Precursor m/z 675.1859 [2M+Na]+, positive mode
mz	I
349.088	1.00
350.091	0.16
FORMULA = C17H12F2N4O
INSTRUMENT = Bruker timsTOF Pro 2
COLLISION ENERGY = 20/40/60 eV combined
CCS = 232.8
